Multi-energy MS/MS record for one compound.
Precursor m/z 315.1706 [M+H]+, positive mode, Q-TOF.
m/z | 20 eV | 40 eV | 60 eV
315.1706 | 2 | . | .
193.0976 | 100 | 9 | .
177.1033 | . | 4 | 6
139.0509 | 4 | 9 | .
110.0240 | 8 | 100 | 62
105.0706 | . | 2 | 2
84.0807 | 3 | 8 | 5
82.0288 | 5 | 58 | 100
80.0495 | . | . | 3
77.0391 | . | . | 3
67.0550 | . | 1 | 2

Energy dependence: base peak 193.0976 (C10H13N2O2+) at low CE -> 82.0288 (C4H4NO+) at high CE.
- Proposed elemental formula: C18H22N2O3
- In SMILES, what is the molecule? o1nc(C)cc1C(=O)N1CCC(Oc2c(C)cccc2C)CC1
